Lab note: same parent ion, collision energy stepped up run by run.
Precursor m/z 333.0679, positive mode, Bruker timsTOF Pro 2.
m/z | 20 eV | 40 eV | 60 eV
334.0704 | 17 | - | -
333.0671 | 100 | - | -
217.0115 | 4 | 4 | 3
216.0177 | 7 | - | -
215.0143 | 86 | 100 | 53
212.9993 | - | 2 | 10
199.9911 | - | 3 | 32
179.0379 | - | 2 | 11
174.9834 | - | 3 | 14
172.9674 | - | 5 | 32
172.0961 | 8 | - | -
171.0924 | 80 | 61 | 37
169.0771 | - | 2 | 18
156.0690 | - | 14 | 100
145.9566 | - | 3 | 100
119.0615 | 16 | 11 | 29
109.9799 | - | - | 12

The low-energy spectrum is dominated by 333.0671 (C16H15Cl2N4+), the high-energy spectrum by 145.9566 (C5H2Cl2N+).
{"adduct": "[M+H]+", "formula": "C16H14Cl2N4", "smiles": "Clc1cnc(N2CCCC2c2nc3ccccc3[nH]2)c(Cl)c1", "name": "2-[1-(3,5-dichloropyridin-2-yl)pyrrolidin-2-yl]-1H-1,3-benzodiazole"}
